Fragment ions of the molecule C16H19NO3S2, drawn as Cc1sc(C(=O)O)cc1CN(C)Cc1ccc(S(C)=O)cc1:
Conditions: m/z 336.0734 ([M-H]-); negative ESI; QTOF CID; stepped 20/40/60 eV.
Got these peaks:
strong (>30%): 163.046 [C9H9NS-] 274.073 [C15H16NS2-] 292.084 [C15H18NOS2-]
medium (5-30%): 109.011 [C6H5S-] 111.028 [C6H7S-] 134.019 [C8H6S-] 134.060 135.027 [C8H7S-] 152.055 [C8H10NS-] 166.034 [C8H8NOS-] 230.101 [C14H16NS-] 336.074 [C16H18NO3S2-]
